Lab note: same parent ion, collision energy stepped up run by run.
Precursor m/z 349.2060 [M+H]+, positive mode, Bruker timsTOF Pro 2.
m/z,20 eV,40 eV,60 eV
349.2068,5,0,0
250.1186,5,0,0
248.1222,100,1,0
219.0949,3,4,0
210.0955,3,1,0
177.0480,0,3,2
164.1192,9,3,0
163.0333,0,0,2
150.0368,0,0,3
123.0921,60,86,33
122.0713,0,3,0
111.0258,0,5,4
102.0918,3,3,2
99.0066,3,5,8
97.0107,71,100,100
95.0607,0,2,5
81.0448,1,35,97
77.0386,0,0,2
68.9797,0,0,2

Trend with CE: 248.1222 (C13H18N3S+) dominant early, 97.0107 (C5H5S+) dominant late.
{"formula": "C18H28N4OS", "smiles": "CCCn1cc(CNCC(c2cccs2)N2CCOC(C)C2)cn1"}
